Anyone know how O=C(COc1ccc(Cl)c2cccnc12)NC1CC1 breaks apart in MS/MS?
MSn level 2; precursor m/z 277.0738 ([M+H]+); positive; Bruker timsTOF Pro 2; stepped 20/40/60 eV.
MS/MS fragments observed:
data = [(220.0171,620),(192.0220,1000),(179.0142,44),(164.0265,21),(162.0112,237),(151.0189,44),(127.0421,112),(126.0343,89)]
